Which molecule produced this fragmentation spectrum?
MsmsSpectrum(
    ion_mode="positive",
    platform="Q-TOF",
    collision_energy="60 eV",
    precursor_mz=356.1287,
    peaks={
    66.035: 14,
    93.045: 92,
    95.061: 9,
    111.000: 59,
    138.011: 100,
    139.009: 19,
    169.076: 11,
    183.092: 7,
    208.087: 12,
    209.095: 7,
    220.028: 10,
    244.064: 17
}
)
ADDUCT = [M+H]+
FORMULA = C18H18ClN5O
SMILES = Cc1cnc(C(=O)Nc2cnn(-c3ccccc3Cl)c2C(C)C)cn1
